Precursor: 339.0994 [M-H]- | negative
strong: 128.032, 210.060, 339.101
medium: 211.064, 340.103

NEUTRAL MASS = 340.1057
FORMULA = C16H18F2N2O2S
FRAGMENTS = 210.060 C10H12NO2S-; 128.032 C6H4F2N-
RDBE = 8
SMILES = CCS(=O)(=O)Nc1ccc(C(C)Nc2cc(F)cc(F)c2)cc1
INSTRUMENT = Bruker timsTOF Pro 2
COLLISION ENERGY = 20 eV
CCS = 185.8
